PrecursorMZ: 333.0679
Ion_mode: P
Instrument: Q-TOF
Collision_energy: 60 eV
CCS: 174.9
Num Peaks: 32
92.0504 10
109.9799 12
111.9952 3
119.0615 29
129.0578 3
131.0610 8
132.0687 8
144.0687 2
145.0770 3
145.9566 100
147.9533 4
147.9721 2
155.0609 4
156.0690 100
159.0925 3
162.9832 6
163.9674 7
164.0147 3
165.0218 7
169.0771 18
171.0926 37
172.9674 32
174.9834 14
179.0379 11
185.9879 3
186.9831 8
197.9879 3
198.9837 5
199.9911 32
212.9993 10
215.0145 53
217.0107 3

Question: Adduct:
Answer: [M+H]+
Question: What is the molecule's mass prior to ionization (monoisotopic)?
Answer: 332.0596
Question: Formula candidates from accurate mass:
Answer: C10H18ClFN2O5S (-0.8 ppm), C9H16ClF2N4O3P (-3.1 ppm), C16H14Cl2N4 (+3.2 ppm), C10H16Cl2F2N4O2 (-3.7 ppm); 103 CHNOPSFCl formulas within 10 ppm
Question: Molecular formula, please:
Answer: C16H14Cl2N4
Question: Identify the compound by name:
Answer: 2-[1-(3,5-dichloropyridin-2-yl)pyrrolidin-2-yl]-1H-1,3-benzodiazole
Question: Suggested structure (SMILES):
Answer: Clc1cnc(N2CCCC2c2nc3ccccc3[nH]2)c(Cl)c1
